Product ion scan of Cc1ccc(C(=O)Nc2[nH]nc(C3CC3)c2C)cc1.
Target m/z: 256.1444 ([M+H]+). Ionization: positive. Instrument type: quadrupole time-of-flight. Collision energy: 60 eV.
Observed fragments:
119.050:12 91.054:100 77.039:3 65.039:10
CCS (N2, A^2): 163.6
